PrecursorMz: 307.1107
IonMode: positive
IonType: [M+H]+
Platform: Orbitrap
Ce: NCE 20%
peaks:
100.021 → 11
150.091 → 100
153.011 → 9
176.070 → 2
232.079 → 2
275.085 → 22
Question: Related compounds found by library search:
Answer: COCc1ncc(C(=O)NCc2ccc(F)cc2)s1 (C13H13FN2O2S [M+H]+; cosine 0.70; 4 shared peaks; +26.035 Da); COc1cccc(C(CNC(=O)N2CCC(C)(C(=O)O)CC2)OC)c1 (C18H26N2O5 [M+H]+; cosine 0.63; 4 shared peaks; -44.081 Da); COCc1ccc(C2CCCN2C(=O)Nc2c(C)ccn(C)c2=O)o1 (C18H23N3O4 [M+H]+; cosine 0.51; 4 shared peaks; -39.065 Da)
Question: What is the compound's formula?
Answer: C15H18N2O3S
Question: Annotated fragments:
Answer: 275.085 C14H15N2O2S+; 150.091 C9H12NO+; 100.021 C4H6NS+
Question: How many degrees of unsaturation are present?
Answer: 8
Question: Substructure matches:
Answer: methoxy; urea; benzene ring; thiophene
Question: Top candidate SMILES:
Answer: COc1cccc(C(CNC(=O)Nc2cccs2)OC)c1
